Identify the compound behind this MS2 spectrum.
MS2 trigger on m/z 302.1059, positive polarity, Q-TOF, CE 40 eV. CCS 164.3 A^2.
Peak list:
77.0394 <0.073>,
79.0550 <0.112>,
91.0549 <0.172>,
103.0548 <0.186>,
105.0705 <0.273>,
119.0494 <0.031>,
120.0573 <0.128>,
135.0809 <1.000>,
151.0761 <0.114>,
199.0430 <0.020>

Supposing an [M+H]+ ion, M works out to 302.1059 - 1.0073 = 301.0986 Da.
Elemental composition C13H19NO5S (+0.8 ppm, RDBE 5), picked from 39 formulas within 10 ppm.
Annotated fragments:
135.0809 C9H11O+, loss of C4H9NO4S
120.0573 C8H8O+, loss of C5H12NO4S
105.0705 C8H9+, loss of C5H11NO5S
103.0548 C8H7+, loss of C5H13NO5S
91.0549 C7H7+, loss of C6H13NO5S
Possible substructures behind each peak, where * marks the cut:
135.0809 *c1cc(C)c(OC)cc1C
105.0705 *c1cc(C)c(*)cc1C
103.0548 *c1cc(C)c(*)cc1C
Pretty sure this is (2S)-2-(N-methyl-4-methoxy-2,5-dimethylbenzenesulfonamido)propanoic acid, C13H19NO5S, SMILES OC(=O)C(C)N(C)S(=O)(=O)c1cc(C)c(OC)cc1C.
